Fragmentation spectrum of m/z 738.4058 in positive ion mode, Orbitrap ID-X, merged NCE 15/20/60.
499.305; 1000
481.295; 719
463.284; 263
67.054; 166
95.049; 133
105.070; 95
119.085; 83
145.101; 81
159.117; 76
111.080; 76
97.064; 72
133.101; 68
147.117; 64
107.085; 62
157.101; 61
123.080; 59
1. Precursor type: [M+NH4]+
2. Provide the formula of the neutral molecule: C38H56O13
3. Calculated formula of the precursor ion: C38H60NO13+
4. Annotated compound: Arvenin I
5. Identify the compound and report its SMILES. CC(=O)OC(C)(C)C=CC(=O)C(C)(O)C1C(O)CC2(C)C3CC=C4C(CC(OC5OC(CO)C(O)C(O)C5O)C(=O)C4(C)C)C3(C)C(=O)CC12C
